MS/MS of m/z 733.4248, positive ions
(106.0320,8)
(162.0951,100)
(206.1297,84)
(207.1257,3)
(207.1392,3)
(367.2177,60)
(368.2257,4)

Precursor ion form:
[2M+H]+
Suggest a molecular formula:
C18H30N4O2S
Deduced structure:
C1CC1c1c(NC(=O)N2CCS(=O)C(C)(C)CC2)cnn1CC(C)C
MS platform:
Bruker timsTOF Pro 2
Collision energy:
40 eV
Collision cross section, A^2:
266.4
